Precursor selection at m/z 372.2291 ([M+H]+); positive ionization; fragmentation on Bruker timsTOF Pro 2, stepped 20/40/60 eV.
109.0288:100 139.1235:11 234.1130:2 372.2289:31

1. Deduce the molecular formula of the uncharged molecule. C21H29N3O3
2. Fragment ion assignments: 139.1235 C8H15N2+, 109.0288 C6H5O2+
3. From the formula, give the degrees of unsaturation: 9
4. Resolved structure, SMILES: Cc1occc1C(=O)N1CCCC(Cc2nc(C3CCCCCC3)no2)C1
